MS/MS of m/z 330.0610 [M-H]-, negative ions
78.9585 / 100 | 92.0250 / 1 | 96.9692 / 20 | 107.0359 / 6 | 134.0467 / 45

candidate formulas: C10H14N5O6P (+0.3 ppm), C15H8F3N5O (+0.5 ppm), C10H22NO5PS2 (+1.7 ppm); 38 CHNOPSFCl formulas within 5 ppm
formula: C10H14N5O6P
fragments: 134.0467 C5H4N5-, 96.9692 H2O4P-, 78.9585 O3P-
diagnostic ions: 134.0467 = deprotonated adenine; 96.9692 = dihydrogen phosphate; 78.9585 = metaphosphate
class: Purine nucleotides / Purine deoxyribonucleotides
np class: Carbohydrates; Nucleosides
smiles: C1(O)CC(n2cnc3c(N)ncnc32)OC1COP(=O)(O)O
instrument: Orbitrap ID-X
collision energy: 60% (normalized)
